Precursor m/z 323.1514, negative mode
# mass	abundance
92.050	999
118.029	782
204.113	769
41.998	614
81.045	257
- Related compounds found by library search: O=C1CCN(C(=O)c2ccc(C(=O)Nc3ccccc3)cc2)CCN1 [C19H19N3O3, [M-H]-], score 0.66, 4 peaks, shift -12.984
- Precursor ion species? [M-H]-
- Formula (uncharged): C18H20N4O2
- Annotated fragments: 81.045 C4H5N2-, 41.998 CNO-
- how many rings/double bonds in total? 11
- Which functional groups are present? urea, benzene ring, piperazine
- Structure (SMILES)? O=C(Nc1ccccc1)N1CCN(C(=O)Nc2ccccc2)CC1
- Exam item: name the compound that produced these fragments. 1,4-Piperazinedicarboxanilide
- Instrument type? Orbitrap ID-X
- CE: NCE 60%
